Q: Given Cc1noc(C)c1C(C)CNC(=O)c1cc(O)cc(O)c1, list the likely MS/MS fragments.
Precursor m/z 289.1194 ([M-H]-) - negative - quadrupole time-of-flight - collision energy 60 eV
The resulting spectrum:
93.0337:18[C6H5O-] 106.0660:7[C7H8N-] 108.0219:48[C6H4O2-] 108.0531:10 109.0288:85[C6H5O2-] 110.0273:18 121.0301:28[C7H5O2-] 121.0534:10[C7H7NO-] 122.0398:15[C7H6O2-] 147.0589:8[C8H7N2O-] 164.0363:100[C8H6NO3-]
